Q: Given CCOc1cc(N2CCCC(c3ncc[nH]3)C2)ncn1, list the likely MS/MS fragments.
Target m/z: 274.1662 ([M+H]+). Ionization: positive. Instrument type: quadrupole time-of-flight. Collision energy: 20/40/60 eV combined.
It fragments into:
peak_mz	rel. int.
119.0612	12
120.0690	13
135.0924	49
178.0983	9
206.1296	18
246.1359	4
274.1671	100
